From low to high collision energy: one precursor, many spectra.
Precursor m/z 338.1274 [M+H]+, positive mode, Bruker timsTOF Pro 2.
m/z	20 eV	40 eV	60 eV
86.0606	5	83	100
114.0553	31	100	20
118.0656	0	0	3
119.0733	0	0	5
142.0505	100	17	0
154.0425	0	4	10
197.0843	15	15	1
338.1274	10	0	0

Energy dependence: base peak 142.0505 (C6H8NO3+) at low CE -> 86.0606 (C4H8NO+) at high CE.
Dominant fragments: 197.0843 C10H14ClN2+, 142.0505 C6H8NO3+, 114.0553 C5H8NO2+, 86.0606 C4H8NO+. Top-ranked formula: C16H20ClN3O3. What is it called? 4-{2-[4-(3-chlorophenyl)piperazin-1-yl]-2-oxoethyl}morpholin-3-one. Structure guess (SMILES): c1cc(Cl)cc(N2CCN(C(=O)CN3CCOCC3=O)CC2)c1.
